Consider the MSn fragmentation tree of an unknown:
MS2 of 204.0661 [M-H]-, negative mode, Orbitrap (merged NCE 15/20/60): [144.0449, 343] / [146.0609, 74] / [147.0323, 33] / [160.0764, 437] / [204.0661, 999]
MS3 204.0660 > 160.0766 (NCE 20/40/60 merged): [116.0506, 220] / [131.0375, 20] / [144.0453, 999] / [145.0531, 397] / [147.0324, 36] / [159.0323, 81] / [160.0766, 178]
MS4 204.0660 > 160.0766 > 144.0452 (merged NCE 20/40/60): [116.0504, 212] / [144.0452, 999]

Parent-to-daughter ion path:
C11H10NO3- -(CO2)-> C10H10NO- -(CH4)-> C9H6NO-
Formula: C11H11NO3. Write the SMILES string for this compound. COc1ccc2c(ccn2CC(=O)O)c1.
